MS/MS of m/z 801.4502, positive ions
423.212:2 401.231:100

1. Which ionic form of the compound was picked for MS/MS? [2M+H]+
2. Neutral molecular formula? C20H28N6O3
3. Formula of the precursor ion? C40H57N12O6+
4. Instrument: Bruker timsTOF Pro 2
5. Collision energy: 20 eV
6. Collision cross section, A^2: 275.6
